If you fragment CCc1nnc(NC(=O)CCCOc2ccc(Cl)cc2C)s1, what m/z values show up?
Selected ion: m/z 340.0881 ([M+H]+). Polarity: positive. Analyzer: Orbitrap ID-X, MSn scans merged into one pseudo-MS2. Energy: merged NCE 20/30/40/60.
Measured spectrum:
strong (>30%): 43.0291 75.0010 130.0431 [C4H8N3S+]
medium (5-30%): 47.9902 56.0494 [C3H6N+] 69.0332 [C4H5O+] 88.0213 91.0541 [C7H7+] 113.0166 [C4H5N2S+] 155.0256 [C8H8ClO+] 156.0224 [C5H6N3OS+] 198.0693 [C8H12N3OS+] 211.0519 [C11H12ClO2+] 340.0873 [C15H19ClN3O2S+]
weak (<5%): 130.0775 [C10H10+] 193.0413 [C11H10ClO+]
